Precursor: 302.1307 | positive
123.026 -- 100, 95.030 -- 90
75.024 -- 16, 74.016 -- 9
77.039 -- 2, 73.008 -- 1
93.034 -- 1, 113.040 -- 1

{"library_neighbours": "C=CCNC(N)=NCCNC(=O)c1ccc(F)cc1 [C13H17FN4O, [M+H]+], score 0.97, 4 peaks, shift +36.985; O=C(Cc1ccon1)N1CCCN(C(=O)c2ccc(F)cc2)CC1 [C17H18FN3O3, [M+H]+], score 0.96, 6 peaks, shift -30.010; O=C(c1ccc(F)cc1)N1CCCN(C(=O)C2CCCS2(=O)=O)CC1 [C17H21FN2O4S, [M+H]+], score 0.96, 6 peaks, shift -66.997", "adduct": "[M+H]+", "neutral_mass": "301.1227", "formula": "C16H16FN3O2", "fragments": "123.026 C7H4FO+; 95.030 C6H4F+", "smiles": "Cc1nnc(C23CCC2CCN3C(=O)c2ccccc2F)o1", "instrument": "Bruker timsTOF Pro 2", "collision_energy": "60 eV", "ccs": "165.5"}
